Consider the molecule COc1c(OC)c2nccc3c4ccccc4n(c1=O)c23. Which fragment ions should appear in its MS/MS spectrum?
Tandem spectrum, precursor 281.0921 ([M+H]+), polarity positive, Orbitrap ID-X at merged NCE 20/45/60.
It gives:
          m/e    I(rel) (%)
---------------------------
      167.060             6
      182.047             3
      185.071            23
      192.068            21
      213.066            17
      220.063            13
      237.066            37
      238.073             2
      248.058             2
      249.066             3
      251.045            18
      263.045             4
      265.061            18
      266.069             9
      281.092           100
